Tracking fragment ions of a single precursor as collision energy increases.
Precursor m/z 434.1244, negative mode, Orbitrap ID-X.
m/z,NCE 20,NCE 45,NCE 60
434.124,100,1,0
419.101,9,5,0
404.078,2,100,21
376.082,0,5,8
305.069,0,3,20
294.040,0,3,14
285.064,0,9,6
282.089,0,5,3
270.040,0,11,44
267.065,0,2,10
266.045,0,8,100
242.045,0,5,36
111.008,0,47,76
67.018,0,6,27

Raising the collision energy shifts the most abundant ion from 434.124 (C24H20NO7-) to 266.045 (C15H8NO4-).
{"adduct": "[M-H]-", "fragments": "404.078 C22H14NO7-; 266.045 C15H8NO4-; 67.018 C4H3O-", "formula": "C24H21NO7", "smiles": "COc1cc(-c2c(NC(=O)c3ccco3)oc3c(C)cccc3c2=O)cc(OC)c1OC"}
